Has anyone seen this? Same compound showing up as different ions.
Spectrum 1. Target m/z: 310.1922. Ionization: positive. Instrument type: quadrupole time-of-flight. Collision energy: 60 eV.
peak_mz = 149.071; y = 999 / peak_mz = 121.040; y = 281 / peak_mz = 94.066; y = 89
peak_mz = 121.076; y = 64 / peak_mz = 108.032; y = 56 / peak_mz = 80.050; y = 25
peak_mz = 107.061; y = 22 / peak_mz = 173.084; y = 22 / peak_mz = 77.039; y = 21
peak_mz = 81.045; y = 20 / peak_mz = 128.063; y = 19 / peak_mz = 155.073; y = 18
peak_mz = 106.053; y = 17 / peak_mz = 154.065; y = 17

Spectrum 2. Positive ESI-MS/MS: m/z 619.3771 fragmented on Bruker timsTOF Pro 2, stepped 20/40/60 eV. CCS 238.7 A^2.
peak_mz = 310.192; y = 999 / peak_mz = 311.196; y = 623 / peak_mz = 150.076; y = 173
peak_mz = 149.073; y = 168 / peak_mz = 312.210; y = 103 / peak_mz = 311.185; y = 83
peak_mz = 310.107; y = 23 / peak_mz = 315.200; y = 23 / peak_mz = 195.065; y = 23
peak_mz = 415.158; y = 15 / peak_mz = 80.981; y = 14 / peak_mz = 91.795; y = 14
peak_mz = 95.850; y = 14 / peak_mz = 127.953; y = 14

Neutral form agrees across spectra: 309.1849 from 310.1922 as [M+H]+, 309.1849 from 619.3771 as [2M+H]+.
So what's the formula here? C19H23N3O
Which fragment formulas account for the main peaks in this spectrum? from the [2M+H]+ precursor, 310.192 C19H24N3O+, 149.073 C8H9N2O+
Annotation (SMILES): Cc1cc(C)c2c(c1)CCN(C(=O)c1cnn3c1CCCC3)C2
